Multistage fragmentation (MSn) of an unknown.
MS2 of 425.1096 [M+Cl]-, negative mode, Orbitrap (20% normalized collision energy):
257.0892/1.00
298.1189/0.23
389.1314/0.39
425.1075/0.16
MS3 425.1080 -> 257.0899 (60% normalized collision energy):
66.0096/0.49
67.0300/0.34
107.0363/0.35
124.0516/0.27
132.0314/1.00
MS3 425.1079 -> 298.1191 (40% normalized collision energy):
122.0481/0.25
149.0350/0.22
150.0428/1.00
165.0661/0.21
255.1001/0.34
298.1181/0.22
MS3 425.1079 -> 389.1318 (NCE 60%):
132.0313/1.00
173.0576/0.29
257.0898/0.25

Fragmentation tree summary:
C15H18ClN8O5- -(C5H9ClO4)-> C10H9N8O-
C15H18ClN8O5- -(ClH)-> C15H17N8O5-
1. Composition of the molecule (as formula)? C15H18N8O5
2. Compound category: Nucleosides, nucleotides, and analogues > Purine nucleosides
3. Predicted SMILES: CNC(=O)c1cnn(-c2nc(N)c3ncn(C4OC(CO)C(O)C4O)c3n2)c1
4. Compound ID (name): Regadenoson
